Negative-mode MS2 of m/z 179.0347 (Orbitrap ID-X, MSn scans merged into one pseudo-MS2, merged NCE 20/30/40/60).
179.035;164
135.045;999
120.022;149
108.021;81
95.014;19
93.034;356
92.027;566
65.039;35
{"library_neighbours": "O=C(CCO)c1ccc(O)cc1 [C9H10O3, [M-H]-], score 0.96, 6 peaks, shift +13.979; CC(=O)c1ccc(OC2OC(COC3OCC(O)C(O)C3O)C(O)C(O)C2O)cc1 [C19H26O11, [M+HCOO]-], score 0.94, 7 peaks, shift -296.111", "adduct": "[M-H]-", "formula": "C9H8O4", "fragments": "135.045 C8H7O2-, 93.034 C6H5O-, 92.027 C6H4O-", "class": "Organooxygen compounds / Carbonyl compounds", "smiles": "CC(=O)c1ccc(O)c(C(=O)O)c1", "name": "5-Acetylsalicylic acid"}
